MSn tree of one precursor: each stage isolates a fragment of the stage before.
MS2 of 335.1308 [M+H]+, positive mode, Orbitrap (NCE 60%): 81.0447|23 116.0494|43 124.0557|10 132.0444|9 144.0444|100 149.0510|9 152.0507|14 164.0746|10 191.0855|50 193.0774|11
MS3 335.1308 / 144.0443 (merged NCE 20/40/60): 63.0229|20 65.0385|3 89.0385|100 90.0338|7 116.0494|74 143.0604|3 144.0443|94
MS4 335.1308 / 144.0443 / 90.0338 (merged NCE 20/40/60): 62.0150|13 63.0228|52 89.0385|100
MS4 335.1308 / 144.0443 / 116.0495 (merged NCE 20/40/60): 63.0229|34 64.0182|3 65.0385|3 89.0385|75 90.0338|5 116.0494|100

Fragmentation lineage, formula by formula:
C19H16FN4O+, minus C10H10FN3 gives C9H6NO+, minus C3H2O gives C6H4N+
C19H16FN4O+, minus C10H10FN3 gives C9H6NO+, minus CO gives C8H6N+
FORMULA	C19H15FN4O
SMILES	c1(C)c(C#N)cccc1C(=O)Nc1ccc(-n2ccnc2C)c(F)c1
